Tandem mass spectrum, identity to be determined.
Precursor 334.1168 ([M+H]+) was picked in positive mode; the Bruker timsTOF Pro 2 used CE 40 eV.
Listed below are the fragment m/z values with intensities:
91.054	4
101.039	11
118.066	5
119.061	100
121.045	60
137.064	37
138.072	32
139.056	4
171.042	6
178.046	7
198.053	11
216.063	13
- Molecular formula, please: C17H14F3N3O
- SMILES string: n1cn(CC(NC(=O)C(F)F)c2ccc(F)cc2)c2ccccc12
